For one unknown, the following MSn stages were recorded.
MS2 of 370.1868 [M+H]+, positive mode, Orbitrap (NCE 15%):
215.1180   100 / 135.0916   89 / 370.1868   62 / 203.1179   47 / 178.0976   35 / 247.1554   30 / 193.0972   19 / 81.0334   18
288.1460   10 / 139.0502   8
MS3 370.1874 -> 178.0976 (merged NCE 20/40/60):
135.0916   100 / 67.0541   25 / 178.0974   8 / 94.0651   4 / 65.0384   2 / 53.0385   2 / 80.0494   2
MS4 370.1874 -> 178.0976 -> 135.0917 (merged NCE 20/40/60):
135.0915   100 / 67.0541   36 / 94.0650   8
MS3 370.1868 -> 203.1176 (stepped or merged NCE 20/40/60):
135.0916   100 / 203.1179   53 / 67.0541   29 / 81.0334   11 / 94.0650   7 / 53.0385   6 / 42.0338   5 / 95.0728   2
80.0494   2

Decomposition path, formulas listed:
C19H24N5O3+ -(C10H12N2O2)-> C9H12N3O+ -(CHNO)-> C8H11N2+
1. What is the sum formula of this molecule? C19H23N5O3
2. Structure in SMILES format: COc1nn(C)cc1C(=O)N(Cc1ccco1)Cc1nn(C)c2c1CCC2
